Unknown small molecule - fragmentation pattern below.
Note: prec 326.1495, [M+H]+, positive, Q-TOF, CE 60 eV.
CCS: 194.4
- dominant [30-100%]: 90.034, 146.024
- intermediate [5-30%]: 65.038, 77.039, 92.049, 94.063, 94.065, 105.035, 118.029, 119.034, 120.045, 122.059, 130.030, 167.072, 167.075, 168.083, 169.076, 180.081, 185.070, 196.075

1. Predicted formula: C18H19N3O3
2. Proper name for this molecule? N-[2-(cyclopropylcarbamoyl)phenyl]-4,5,6,7-tetrahydro-1,2-benzoxazole-3-carboxamide
3. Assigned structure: O=C(NC1CC1)c1ccccc1NC(=O)c1noc2c1CCCC2
